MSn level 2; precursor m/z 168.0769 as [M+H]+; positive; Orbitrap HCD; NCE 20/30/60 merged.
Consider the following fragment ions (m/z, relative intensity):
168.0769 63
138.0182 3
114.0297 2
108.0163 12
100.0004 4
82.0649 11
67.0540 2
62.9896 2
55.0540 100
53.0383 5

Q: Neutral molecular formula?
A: C7H9N3O2
Q: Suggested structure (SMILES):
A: O=C(O)c1cn(C2CCC2)nn1
Q: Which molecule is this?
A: 1-cyclobutyl-1H-1,2,3-triazole-4-carboxylic acid
